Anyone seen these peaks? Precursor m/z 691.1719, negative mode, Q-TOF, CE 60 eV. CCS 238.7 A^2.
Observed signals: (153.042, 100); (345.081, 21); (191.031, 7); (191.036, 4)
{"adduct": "[2M-H]-", "formula": "C16H15FN4O2S", "smiles": "Cc1sc(C(=O)NCCc2n[nH]c(=O)[nH]2)cc1-c1ccc(F)cc1", "name": "4-(4-fluorophenyl)-5-methyl-N-[2-(5-oxo-4,5-dihydro-1H-1,2,4-triazol-3-yl)ethyl]thiophene-2-carboxamide"}
